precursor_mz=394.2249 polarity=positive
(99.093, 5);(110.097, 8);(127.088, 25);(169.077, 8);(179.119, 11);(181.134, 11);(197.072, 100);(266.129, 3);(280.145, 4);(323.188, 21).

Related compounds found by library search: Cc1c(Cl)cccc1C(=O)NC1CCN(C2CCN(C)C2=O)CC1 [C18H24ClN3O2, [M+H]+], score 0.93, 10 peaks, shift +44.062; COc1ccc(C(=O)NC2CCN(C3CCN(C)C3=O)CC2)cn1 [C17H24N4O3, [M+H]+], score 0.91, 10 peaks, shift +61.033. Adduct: [M+H]+. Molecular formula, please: C22H27N5O2. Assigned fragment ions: 323.188 C19H23N4O+, 197.072 C12H9N2O+, 127.088 C6H11N2O+. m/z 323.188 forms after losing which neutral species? C3H5NO. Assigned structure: Cc1nc(-c2ccccc2)ncc1C(=O)NC1CCN(C2CCN(C)C2=O)CC1. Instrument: Bruker timsTOF Pro 2. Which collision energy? 40 eV. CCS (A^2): 205.0.
